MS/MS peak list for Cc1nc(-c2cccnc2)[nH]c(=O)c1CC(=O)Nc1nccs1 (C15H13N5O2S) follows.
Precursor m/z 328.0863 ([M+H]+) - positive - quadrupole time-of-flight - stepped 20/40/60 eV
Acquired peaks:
dominant [30-100%] at m/z 200.082; 228.077.
intermediate [5-30%] at m/z 101.017; 105.045; 158.084; 328.086.
minor [0-5%] at m/z 78.034; 96.045; 143.061; 157.077; 172.088.
